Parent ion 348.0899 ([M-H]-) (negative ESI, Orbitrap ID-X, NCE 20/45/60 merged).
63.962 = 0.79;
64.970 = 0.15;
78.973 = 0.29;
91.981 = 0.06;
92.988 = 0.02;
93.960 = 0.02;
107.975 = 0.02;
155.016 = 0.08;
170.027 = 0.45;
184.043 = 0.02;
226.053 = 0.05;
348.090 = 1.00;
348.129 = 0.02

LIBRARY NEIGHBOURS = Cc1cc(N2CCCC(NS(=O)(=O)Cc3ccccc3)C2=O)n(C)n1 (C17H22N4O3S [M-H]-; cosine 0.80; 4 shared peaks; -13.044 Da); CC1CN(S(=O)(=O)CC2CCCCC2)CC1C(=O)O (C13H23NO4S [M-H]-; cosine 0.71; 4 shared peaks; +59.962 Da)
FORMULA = C17H19NO5S
RDBE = 9
GROUPS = alcohol, sulfonamide, benzene ring
SMILES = CC(O)(CNS(=O)(=O)Cc1ccccc1)c1ccc2c(c1)OCO2
